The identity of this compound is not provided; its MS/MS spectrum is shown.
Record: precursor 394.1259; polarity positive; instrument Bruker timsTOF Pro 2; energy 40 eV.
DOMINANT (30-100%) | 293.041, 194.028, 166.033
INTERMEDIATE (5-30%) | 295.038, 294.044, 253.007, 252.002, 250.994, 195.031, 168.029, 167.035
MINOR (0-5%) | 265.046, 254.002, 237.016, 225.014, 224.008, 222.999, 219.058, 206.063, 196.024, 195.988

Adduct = [M+H]+
Neutral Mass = 393.1181
Formula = C18H23N3O3S2
Smiles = C=CCn1c(SCC(=O)NCC2CCCO2)nc2sc(C)c(C)c2c1=O
